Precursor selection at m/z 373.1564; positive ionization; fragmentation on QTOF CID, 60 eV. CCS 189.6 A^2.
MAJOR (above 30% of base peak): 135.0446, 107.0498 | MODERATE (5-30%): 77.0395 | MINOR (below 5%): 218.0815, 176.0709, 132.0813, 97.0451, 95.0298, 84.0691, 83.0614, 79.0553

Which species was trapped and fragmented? [M+H]+
Candidate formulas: C20H21FN2O4 (+1.6 ppm), C10H22F2N8O3S (-3.3 ppm), C13H18F2N8O3 (+5.7 ppm); 97 CHNOPSFCl formulas within 10 ppm
What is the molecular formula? C20H21FN2O4
Main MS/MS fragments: 135.0446 C8H7O2+; 95.0298 C6H4F+
Which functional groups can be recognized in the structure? carboxylic acid; amide; tertiary amine; benzene ring; piperazine; aryl fluoride
Connectivity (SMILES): N1(C(=O)COc2ccc(F)cc2)CCN(Cc2ccc(C(=O)O)cc2)CC1
